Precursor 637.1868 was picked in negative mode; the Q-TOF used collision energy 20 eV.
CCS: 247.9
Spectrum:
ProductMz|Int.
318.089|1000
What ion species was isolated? [2M-H]-
What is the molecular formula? C15H14FN3O4
